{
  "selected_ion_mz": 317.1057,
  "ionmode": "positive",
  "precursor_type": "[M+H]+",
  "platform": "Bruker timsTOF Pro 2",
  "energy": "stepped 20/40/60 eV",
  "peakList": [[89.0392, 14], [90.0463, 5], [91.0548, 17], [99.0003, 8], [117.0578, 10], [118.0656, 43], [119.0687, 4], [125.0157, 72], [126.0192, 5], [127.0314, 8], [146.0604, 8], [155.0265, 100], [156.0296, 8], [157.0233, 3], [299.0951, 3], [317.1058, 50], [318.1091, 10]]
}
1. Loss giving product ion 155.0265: C9H10N2O
2. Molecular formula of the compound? C17H17ClN2O2
3. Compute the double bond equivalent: 10
4. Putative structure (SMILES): COc1c(Cl)cccc1CNC(=O)C1CCc2cccnc21
5. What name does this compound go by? N-[(3-chloro-2-methoxyphenyl)methyl]-5H,6H,7H-cyclopenta[b]pyridine-7-carboxamide
